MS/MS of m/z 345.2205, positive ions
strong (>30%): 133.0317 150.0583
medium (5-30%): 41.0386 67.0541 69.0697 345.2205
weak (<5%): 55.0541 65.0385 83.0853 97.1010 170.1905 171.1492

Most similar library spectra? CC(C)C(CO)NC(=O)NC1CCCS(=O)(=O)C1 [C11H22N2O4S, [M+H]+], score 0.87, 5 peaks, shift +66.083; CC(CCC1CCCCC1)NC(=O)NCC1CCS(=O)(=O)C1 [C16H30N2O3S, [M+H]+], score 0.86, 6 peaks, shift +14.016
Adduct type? [M+H]+
Provide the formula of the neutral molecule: C17H32N2O3S
Structural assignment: CCCCC1CCC(CNC(=O)NCC2CCS(=O)(=O)C2)CC1
Instrument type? Orbitrap ID-X, MSn scans merged into one pseudo-MS2
Collision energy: NCE 15/20/30/40/60 merged
